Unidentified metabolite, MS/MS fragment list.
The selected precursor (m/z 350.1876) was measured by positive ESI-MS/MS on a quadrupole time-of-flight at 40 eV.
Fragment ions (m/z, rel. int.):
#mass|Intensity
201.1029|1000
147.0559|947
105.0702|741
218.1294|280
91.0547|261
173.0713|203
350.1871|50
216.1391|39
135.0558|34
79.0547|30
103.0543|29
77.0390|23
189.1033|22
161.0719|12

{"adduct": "[M+H]+", "formula": "C21H23N3O2", "smiles": "O=C(CCc1ccccc1)NC1CCN(c2nc3ccccc3o2)CC1", "name": "N-[1-(1,3-benzoxazol-2-yl)piperidin-4-yl]-3-phenylpropanamide"}
